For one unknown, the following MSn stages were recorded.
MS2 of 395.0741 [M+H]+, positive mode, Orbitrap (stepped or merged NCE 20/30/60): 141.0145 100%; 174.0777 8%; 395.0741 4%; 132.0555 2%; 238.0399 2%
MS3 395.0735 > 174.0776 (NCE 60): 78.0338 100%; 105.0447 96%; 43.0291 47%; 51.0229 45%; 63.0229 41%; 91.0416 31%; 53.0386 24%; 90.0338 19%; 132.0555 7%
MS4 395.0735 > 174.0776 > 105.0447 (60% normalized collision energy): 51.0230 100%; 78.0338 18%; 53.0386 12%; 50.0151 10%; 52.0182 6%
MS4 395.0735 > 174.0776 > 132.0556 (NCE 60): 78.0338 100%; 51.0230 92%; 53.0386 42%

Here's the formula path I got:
C15H13F2N6O3S+ -(C7H5F2NO3S)-> C8H8N5+ -(CH2N2)-> C7H6N3+
Formula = C15H12F2N6O3S
Class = Benzenoids > Benzene and substituted derivatives > Benzenesulfonamides
Smiles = Nc1nc(Nc2ccc(S(N)(=O)=O)cc2)nn1C(=O)c1c(F)cccc1F
